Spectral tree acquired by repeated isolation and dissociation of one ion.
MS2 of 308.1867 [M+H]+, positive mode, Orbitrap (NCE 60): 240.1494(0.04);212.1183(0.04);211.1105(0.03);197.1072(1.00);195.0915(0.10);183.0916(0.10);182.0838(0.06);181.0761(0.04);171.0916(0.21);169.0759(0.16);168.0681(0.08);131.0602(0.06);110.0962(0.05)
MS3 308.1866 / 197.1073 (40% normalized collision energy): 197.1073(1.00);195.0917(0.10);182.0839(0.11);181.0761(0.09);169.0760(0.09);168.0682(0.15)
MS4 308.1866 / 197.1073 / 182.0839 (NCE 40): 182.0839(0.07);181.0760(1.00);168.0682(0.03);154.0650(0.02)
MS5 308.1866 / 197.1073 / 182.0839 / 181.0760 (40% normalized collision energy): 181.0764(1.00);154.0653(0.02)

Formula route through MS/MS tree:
C18H22N5+, minus C5H9N3 gives C13H13N2+, minus CH3 gives C12H10N2+, minus H gives C12H9N2+
- Candidate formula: C18H21N5
- Proposed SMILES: C1CC(c2ccc3cccnc3n2)CCN1CCn1cccn1
- What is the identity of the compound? 2-{1-[2-(1H-pyrazol-1-yl)ethyl]piperidin-4-yl}-1,8-naphthyridine
